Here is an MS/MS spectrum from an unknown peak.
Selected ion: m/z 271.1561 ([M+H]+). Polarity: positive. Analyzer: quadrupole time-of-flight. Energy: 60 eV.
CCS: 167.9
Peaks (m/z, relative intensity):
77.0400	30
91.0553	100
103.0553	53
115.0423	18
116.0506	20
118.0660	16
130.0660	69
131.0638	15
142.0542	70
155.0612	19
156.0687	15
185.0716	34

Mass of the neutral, [M+H]+ basis: 271.1561 - 1.0073 = 270.1488 Da
Mass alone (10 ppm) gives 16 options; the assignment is C15H18N4O, error +2.8 ppm, RDBE 9.
Observed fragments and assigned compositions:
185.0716 C11H9N2O+, loss of C4H10N2
156.0687 C10H8N2+, loss of C5H11N2O
155.0612 C10H7N2+, loss of C5H12N2O
142.0542 C9H6N2+, loss of C6H13N2O
91.0553 C7H7+, loss of C8H12N4O
77.0400 C6H5+, loss of C9H14N4O; phenyl
Substructure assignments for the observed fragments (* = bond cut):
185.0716 *C(=O)c1cnn(-c2ccccc2C)c1
156.0687 *c1cnn(-c2ccccc2C)c1
155.0612 *c1cnn(-c2ccccc2C)c1
142.0542 *c1cnn(-c2ccccc2*)c1
All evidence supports C15H18N4O with the connectivity c1ccc(C)c(-n2cc(C(=O)N3CCC(N)C3)cn2)c1.
